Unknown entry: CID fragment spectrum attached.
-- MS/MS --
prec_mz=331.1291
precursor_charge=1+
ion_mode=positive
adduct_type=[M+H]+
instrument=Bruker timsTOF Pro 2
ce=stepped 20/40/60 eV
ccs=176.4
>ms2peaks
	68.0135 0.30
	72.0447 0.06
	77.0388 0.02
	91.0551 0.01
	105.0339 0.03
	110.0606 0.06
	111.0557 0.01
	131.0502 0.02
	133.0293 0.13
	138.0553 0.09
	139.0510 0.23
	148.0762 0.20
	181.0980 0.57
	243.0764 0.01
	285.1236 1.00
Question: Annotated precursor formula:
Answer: C17H19N2O5+
Question: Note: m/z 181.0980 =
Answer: C9H13N2O2+
Question: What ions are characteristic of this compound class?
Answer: 77.0388 = phenyl
Question: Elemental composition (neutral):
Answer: C17H18N2O5
Question: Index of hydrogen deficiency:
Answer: 10
Question: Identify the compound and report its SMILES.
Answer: CC(C)c1cc(C(=O)N2CCOc3ccccc3C2C(=O)O)on1
